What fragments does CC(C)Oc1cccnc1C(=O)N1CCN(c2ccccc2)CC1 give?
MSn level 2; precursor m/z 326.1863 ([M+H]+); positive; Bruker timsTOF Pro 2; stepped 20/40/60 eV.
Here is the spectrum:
94.0292(282) "C5H4NO+"
118.0656(38) "C8H8N+"
120.0813(201) "C8H10N+"
121.0402(191) "C6H5N2O+"
122.0254(120) "C6H4NO2+"
122.0607(26) "C7H8NO+"
146.0607(48) "C9H8NO+"
147.0568(29) "C8H7N2O+"
163.1239(50) "C10H15N2+"
164.0713(38) "C9H10NO2+"
165.0667(999) "C8H9N2O2+"
191.0822(98) "C10H11N2O2+"
241.0982(132)
266.1297(102) "C16H16N3O+"
284.1399(304) "C16H18N3O2+"
326.1870(310) "C19H24N3O2+"
